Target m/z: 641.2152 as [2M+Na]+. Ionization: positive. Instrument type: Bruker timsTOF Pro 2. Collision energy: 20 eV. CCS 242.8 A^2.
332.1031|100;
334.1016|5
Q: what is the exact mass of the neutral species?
309.1132
Give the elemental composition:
C16H20ClNO3
